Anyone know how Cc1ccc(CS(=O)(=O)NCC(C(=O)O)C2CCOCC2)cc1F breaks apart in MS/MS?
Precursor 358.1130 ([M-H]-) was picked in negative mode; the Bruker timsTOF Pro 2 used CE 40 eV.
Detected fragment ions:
HIGH, above 30% of base peak: 78.973 [HNO2S-]; 172.098 [C8H14NO3-]; 202.034 [C8H9FNO2S-]
MID, 5-30%: 143.071 [C7H11O3-]
LOW, below 5%: 184.023
CCS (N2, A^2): 182.2
